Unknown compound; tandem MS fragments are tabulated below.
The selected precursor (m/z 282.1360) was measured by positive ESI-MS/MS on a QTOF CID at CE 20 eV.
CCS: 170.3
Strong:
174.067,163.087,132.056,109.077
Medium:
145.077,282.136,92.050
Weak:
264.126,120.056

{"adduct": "[M+H]+", "formula": "C15H15N5O", "smiles": "N#Cc1ccc(NCCC(=O)NCc2ccccn2)nc1"}
